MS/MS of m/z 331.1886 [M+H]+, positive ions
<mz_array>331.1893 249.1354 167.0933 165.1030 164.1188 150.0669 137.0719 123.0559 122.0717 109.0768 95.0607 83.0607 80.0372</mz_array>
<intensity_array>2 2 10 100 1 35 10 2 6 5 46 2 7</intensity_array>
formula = C16H22N6O2
groups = amide; pyrazole
smiles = CN(C)c1cnc(C(=O)NC2CCCOC2c2cnn(C)c2)cn1
instrument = Bruker timsTOF Pro 2
collision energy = stepped 20/40/60 eV
ccs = 184.2
